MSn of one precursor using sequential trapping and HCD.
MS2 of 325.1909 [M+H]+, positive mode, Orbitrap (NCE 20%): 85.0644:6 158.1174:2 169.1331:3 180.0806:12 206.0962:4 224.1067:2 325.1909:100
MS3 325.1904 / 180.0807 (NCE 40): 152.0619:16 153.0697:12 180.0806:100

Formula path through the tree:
C20H25N2O2+, minus C7H15NO2 gives C13H10N+
FORMULA: C20H24N2O2
SMILES: OC(CNCC1CCCO1)Cn1c2ccccc2c2ccccc21
